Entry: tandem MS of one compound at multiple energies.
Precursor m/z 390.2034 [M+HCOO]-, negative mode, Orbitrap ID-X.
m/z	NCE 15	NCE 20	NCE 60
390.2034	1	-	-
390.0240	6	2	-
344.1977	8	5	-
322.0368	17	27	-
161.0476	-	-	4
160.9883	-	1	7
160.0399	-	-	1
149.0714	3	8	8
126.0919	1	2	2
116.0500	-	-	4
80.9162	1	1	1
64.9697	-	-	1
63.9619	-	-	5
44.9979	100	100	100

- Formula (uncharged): C19H27N3O3
- Assigned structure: Cc1cnc2c(c1)N(C(=O)CC(C)NC(=O)C1CCCCC1)CCO2
